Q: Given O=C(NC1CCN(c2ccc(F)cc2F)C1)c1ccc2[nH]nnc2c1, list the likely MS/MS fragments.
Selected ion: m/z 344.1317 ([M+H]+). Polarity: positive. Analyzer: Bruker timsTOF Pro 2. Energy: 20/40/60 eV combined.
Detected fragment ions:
strong (>30%): 344.132 [C17H16F2N5O+] 146.036 [C7H4N3O+] 118.029 90.034 [C6H4N+]
medium (5-30%): 182.079 [C10H10F2N+] 140.031 [C7H4F2N+] 142.047 [C7H6F2N+]
weak (<5%): 63.023
CCS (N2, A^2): 181.2
